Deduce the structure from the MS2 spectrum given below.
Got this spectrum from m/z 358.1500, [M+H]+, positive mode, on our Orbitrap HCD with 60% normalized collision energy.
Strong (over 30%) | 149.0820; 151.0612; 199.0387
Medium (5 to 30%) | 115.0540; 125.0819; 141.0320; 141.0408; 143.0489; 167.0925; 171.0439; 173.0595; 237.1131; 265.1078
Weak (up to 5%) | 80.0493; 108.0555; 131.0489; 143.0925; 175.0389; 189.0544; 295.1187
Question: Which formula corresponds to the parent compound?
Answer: C17H19N5O4
Question: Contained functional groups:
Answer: amide; alcohol; benzene ring
Question: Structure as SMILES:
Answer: CC1=C(C(N)=O)C(c2ccc3c(c2)OCO3)n2nc(CCCO)nc2N1
